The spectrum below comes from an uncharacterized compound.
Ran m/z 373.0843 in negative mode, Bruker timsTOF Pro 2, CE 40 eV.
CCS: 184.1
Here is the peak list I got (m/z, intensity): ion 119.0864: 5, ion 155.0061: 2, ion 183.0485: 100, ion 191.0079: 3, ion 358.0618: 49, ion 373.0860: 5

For [M-H]- the neutral molecule weighs 373.0843 + 1.0073 = 374.0916.
Elemental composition C16H17F3N2O3S (+1.0 ppm, RDBE 8), picked from 156 formulas within 10 ppm.
Candidate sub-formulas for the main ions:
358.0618 C15H13F3N2O3S-, loss of a methyl radical (CH3)
183.0485 C9H11O2S-, loss of C7H5F3N2O
119.0864 C9H11-, loss of C7H5F3N2O3S
Verdict: COc1ccc(NS(=O)(=O)c2ccc(C(C)C)cc2)c(C(F)(F)F)n1 (formula C16H17F3N2O3S).
